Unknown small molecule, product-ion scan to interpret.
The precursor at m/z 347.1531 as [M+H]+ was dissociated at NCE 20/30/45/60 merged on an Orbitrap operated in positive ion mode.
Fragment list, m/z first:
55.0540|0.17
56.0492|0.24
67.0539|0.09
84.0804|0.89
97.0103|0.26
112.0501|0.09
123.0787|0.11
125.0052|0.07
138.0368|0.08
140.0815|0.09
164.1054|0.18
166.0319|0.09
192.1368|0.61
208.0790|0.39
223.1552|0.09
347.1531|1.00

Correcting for [M+H]+, the parent compound comes out at 347.1531 - 1.0073 = 346.1458 Da.
Mass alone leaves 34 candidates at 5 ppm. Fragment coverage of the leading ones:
C17H22N4O2S -1.5 ppm, 100%
C10H19FN10OS +2.9 ppm, 100%
C14H23FN4O3S -4.8 ppm, 100%
Parsimony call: C17H22N4O2S (-1.5 ppm, RDBE 9) beats C10H19FN10OS, which covers the fragments equally but needs more heteroatom kinds.
Subformula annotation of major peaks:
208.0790 C11H14NOS+, loss of C6H9N3O
192.1368 C10H16N4+, loss of C7H7O2S
97.0103 C5H5S+, loss of C12H18N4O2
84.0804 C5H10N+, loss of C12H13N3O2S; tetrahydropyridinium (piperidine type)
56.0492 C3H6N+, loss of C14H17N3O2S
Substructures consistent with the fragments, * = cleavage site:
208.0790 *C1CCN(C(=O)Cc2cccs2)CC1
97.0103 *Cc1cccs1
84.0804 *C1CCN(*)CC1
Verdict: 1-{4-[(3-ETHOXYPYRAZIN-2-YL)AMINO]PIPERIDIN-1-YL}-2-(THIOPHEN-2-YL)ETHAN-1-ONE, formula C17H22N4O2S, SMILES CCOc1nccnc1NC1CCN(C(=O)Cc2cccs2)CC1.
